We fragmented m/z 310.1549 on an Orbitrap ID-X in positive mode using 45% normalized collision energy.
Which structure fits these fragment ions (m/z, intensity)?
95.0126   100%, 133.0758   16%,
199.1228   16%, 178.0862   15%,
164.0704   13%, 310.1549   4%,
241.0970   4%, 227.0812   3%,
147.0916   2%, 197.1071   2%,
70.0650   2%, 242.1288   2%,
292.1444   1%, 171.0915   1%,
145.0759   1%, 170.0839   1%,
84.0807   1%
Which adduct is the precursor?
[M+H]+
So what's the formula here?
C18H19N3O2
Detected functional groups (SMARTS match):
amide; benzene ring; piperidine; furan; imidazole
Report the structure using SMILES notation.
Cn1c(C2CCCCN2C(=O)c2ccco2)nc2ccccc21
What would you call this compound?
furan-2-yl[2-(1-methyl-1H-benzimidazol-2-yl)piperidin-1-yl]methanone
